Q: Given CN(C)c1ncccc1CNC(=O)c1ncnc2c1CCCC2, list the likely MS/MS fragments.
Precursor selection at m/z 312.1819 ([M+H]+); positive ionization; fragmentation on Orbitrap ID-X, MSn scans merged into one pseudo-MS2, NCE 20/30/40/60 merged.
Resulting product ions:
strong (>30%): 65.0385 110.0599 123.0915 [C7H11N2+] 135.0915 [C8H11N2+]
medium (5-30%): 79.0415 [C5H5N+] 79.0541 92.0493 [C6H6N+] 96.0443 108.0680 [C6H8N2+] 133.0759 [C8H9N2+] 190.0975 [C10H12N3O+] 312.1816 [C17H22N5O+]
